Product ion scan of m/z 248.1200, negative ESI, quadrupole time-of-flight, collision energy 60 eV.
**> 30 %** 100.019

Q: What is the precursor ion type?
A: [M-H]-
Q: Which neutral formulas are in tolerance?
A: C13H16FN3O (-1.9 ppm), C8H16F5N3 (+3.4 ppm), C15H20ClN (-4.6 ppm), C8H19N5O2S (+5.3 ppm); 9 CHNOPSFCl formulas within 10 ppm
Q: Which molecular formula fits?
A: C13H16FN3O
Q: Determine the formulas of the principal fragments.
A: 100.019 C7H2N-
Q: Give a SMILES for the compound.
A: c1(NCC(=O)NC(C)CC)ccc(C#N)cc1F
Q: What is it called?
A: N-(butan-2-yl)-2-[(4-cyano-2-fluorophenyl)amino]acetamide
